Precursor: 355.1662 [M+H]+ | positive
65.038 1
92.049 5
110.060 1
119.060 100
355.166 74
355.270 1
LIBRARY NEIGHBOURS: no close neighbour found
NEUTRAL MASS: 354.1593
FORMULA: C21H18N6
SMILES: Nc1ccc(-c2nc(-c3ccc(N)cc3)nc(-c3ccc(N)cc3)n2)cc1
INSTRUMENT: Orbitrap ID-X
COLLISION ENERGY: NCE 20/45/60 merged
